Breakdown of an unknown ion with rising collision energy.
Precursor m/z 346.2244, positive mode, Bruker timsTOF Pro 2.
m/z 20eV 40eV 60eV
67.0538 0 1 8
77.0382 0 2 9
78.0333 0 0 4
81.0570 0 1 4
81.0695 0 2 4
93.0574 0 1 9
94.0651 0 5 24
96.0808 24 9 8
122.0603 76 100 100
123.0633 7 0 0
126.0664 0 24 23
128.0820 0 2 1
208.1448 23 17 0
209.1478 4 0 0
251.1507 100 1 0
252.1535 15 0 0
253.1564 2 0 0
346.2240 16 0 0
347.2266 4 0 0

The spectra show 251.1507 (C12H19N4O2+) as the strongest signal at low energy, with 122.0603 (C7H8NO+) taking its place at high energy.
Question: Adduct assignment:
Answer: [M+H]+
Question: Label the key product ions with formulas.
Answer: 251.1507 C12H19N4O2+, 208.1448 C11H18N3O+, 126.0664 C5H8N3O+, 122.0603 C7H8NO+, 96.0808 C6H10N+, 94.0651 C6H8N+
Question: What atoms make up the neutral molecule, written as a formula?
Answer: C18H27N5O2
Question: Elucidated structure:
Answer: Cc1ccn(C)c1C(=O)NC1CCCCC1Cc1nn(C)c(=O)n1C
